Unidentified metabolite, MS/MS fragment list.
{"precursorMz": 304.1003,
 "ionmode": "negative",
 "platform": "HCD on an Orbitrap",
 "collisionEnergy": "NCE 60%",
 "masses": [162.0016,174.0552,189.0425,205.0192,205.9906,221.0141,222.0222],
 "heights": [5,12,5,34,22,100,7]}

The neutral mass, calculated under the [M-H]- assumption, is 304.1003 + 1.0073 = 305.1076 Da.
Tolerance 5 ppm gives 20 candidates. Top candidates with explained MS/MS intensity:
C10H20N5O2PS +0.1 ppm, 28%
C9H16FN7O2S +1.8 ppm, 30%
C14H21F2NS2 -2.5 ppm, 72%
C16H19NO3S -3.2 ppm, 100%
C10H18F3NO6 -3.4 ppm, 91%
The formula C16H19NO3S best accounts for the observed fragments, at -3.2 ppm and RDBE 8.
Interpretation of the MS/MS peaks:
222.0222 C10H8NO3S-, loss of C6H10
221.0141 C10H7NO3S-, loss of C6H11
205.9906 C9H4NO3S-, loss of C7H14
205.0192 C10H7NO2S-, loss of C6H11O
174.0552 C10H8NO2-, loss of C6H10OS
162.0016 C8H4NOS-, loss of C8H14O2
Assigned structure Cn1c(=O)c([S+]([O-])C2CCCCC2)c(O)c2ccccc21; molecular formula C16H19NO3S.
